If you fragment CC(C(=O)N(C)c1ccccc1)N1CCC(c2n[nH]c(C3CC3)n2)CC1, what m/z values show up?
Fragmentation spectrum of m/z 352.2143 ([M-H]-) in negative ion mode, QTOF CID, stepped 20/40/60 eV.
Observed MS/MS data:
      m/z         I       Ion
 352.2144     1.000 C20H26N5O-
 217.1462     0.879 C12H17N4-
 106.0666     0.118    C7H8N-
 134.0721     0.084   C7H8N3-
 147.0800     0.081  C10H11O-
 148.0879     0.065  C8H10N3-
 160.0876     0.037  C9H10N3-
 174.1036     0.028 C10H12N3-
 245.1412     0.028 C13H17N4O-
 162.1032     0.025  C9H12N3-
